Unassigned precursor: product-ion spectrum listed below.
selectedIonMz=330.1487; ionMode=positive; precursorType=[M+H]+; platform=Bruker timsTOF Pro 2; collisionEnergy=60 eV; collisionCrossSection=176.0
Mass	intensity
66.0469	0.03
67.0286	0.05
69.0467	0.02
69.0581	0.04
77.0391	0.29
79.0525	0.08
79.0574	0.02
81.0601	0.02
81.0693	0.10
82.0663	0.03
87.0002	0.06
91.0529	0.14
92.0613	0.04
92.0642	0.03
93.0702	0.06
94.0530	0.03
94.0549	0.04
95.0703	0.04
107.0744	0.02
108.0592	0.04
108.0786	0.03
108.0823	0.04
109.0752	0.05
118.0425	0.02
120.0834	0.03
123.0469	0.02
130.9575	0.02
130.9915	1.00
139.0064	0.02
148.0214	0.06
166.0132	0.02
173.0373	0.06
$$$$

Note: [M+H]+ assumed; M = 330.1487 - 1.0073 = 329.1414 Da.
Accurate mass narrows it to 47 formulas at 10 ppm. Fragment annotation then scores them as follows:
C13H21FN5O2P -0.8 ppm, 82%
C14H23N3O4S +1.5 ppm, 85%
C12H20FN7OS -6.0 ppm, 86%
Result: C14H23N3O4S (+1.5 ppm, RDBE 5). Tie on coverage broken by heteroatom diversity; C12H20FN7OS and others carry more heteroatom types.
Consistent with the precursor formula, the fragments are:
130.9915 C3H3N2O2S+, loss of C11H21NO2
93.0702 C7H9+, loss of C7H15N3O4S
91.0529 C7H7+, loss of C7H17N3O4S
81.0693 C6H9+, loss of C8H15N3O4S
77.0391 C6H5+, loss of C8H19N3O4S
Result: N-[(1R,3R)-3-hydroxy-7-oxaspiro[3.5]nonan-1-yl]-1-(propan-2-yl)-1H-imidazole-4-sulfonamide | C14H23N3O4S | C1COCCC12C(O)CC2NS(=O)(=O)c1cn(C(C)C)cn1
